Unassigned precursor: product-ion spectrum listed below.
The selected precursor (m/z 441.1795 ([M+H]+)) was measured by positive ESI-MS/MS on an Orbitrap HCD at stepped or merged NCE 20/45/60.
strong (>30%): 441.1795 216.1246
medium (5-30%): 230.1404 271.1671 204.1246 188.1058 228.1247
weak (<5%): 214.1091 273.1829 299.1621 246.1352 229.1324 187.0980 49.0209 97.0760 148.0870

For [M+H]+ the neutral molecule weighs 441.1795 - 1.0073 = 440.1722.
Accurate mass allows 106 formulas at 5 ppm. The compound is C22H25ClN6O2 (-1.2 ppm, 13 rings plus double bonds).
Formulas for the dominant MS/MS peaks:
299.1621 C15H19N6O+, loss of C7H7ClO
273.1829 C14H21N6+, loss of C8H5ClO2
271.1671 C14H19N6+, loss of C8H7ClO2
230.1404 C12H16N5+, loss of C10H10ClNO2
228.1247 C12H14N5+, loss of C10H12ClNO2
216.1246 C11H14N5+, loss of C11H12ClNO2
214.1091 C11H12N5+, loss of C11H14ClNO2
204.1246 C10H14N5+, loss of C12H12ClNO2
Pieces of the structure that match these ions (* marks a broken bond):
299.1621 *C(=O)N1CCN(c2cc(-n3nc(C)cc3C)nc(C)n2)CC1
273.1829 *N1CCN(c2cc(-n3nc(C)cc3C)nc(C)n2)CC1
271.1671 *N1CCN(c2cc(-n3nc(C)cc3C)nc(C)n2)CC1
204.1246 *N(*)c1cc(-n2nc(C)cc2C)nc(C)n1
Our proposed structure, Cc1cc(C)n(-c2cc(N3CCN(C(=O)COc4ccc(Cl)cc4)CC3)nc(C)n2)n1, matches the formula C22H25ClN6O2.
